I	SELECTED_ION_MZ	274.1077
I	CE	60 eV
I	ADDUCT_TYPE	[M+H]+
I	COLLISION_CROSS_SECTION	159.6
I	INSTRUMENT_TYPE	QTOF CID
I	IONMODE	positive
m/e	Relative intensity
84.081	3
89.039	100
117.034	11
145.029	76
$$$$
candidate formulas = C7H17ClFN5O3 (+0.1 ppm), C15H15NO4 (+1.2 ppm), C12H16FNO5 (-3.0 ppm), C7H19N3O6S (+3.5 ppm); 24 CHNOPSFCl formulas within 10 ppm
formula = C15H15NO4
groups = carboxylic acid; amide; benzene ring; piperidine; furan
smiles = O=C(O)C1CCCCN1C(=O)c1coc2ccccc12
name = 1-(1-benzofuran-3-carbonyl)piperidine-2-carboxylic acid
